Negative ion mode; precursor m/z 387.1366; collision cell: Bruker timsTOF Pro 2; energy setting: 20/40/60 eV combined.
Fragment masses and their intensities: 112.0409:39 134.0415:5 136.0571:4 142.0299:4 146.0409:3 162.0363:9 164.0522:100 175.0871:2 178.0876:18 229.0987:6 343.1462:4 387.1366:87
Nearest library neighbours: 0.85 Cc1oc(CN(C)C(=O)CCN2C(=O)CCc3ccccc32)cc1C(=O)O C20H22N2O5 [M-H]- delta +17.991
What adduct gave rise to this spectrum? [M-H]-
Write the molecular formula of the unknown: C20H21FN2O5
Main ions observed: 229.0987 C13H13N2O2-; 178.0876 C10H12NO2-; 164.0522 C9H7FNO-; 162.0363 C9H5FNO-; 112.0409 C5H6NO2-
Functional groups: carboxylic acid; amide; lactam; benzene ring; furan; aryl fluoride
Predicted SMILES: Cc1oc(CN(C)C(=O)CCN2C(=O)CCc3cc(F)ccc32)cc1C(=O)O
